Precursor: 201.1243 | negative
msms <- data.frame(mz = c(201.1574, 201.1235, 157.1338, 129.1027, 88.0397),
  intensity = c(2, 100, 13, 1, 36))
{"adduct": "[M-H]-", "candidate_formulas": "C9H18N2O3 (-0.8 ppm)", "formula": "C9H18N2O3", "fragments": "88.0397 C3H6NO2-", "smiles": "C(C)(NC(=O)C(N)CC(C)C)C(=O)O", "name": "L-Leucyl-L-alanine", "instrument": "Orbitrap ID-X", "collision_energy": "NCE 20"}
